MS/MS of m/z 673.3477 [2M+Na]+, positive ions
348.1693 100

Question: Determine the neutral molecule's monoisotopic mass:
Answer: 325.1790
Question: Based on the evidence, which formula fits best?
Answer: C19H23N3O2
Question: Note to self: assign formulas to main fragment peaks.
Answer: 348.1693 C19H23N3NaO2+
Question: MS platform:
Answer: Bruker timsTOF Pro 2
Question: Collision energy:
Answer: 40 eV
Question: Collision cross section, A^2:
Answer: 253.6
